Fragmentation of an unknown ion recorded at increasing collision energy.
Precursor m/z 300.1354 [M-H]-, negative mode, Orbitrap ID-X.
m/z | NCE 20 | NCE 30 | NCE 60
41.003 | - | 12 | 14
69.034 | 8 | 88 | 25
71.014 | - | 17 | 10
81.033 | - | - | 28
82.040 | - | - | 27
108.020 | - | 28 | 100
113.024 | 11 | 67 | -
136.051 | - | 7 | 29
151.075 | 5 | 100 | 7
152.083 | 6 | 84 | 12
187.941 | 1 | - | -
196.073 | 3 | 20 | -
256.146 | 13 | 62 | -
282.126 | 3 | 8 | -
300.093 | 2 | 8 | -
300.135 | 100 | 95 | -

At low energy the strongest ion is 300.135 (C16H18N3O3-), but at high energy 108.020 (C4H2N3O-) outgrows it.
Annotated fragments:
256.146 C15H18N3O-; 196.073 C8H10N3O3-; 152.083 C7H10N3O-; 151.075 C7H9N3O-; 136.051 C6H6N3O-; 113.024 C5H5O3-; 108.020 C4H2N3O-; 82.040 C3H4N3-
What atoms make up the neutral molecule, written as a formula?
C16H19N3O3
What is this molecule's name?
5-{[1-(2-methylbenzyl)-1H-pyrazol-3-yl]amino}-5-oxopentanoic acid
Candidate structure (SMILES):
Cc1ccccc1Cn1ccc(NC(=O)CCCC(=O)O)n1
